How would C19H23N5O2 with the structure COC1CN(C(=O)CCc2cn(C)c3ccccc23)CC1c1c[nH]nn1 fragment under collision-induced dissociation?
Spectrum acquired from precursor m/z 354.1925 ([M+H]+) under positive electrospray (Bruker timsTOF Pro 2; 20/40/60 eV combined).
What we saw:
80.0497 0.04 C5H6N+
92.0498 0.02 C6H6N+
128.0501 0.03 C9H6N+
137.0832 0.07 C6H9N4+
143.0737 0.05 C10H9N+
144.0817 1.00 C10H10N+
169.1092 0.30 C7H13N4O+
186.0921 0.02 C12H12NO+
354.1934 0.20 C19H24N5O2+
Ion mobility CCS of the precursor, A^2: 185.9
